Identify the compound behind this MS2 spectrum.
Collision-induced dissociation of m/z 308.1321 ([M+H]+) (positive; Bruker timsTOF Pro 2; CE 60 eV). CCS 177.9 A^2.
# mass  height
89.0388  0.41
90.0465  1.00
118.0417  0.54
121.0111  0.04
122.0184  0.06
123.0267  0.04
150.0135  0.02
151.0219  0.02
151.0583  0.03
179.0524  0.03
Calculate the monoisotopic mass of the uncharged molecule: 307.1242
Report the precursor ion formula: C16H22NO3S+
Peak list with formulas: 122.0184 C7H6S+; 121.0111 C7H5S+; 118.0417 C8H6O+; 90.0465 C7H6+; 89.0388 C7H5+
What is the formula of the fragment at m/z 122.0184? C7H6S+
Which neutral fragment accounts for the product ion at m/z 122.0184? C9H16NO3
Proposed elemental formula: C16H21NO3S
Sum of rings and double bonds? 7
Predicted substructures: carboxylic acid, amide, thioether, benzene ring, pyrrolidine
Give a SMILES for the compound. CCSCc1ccc(C(=O)N2CCC(C)(C(=O)O)C2)cc1
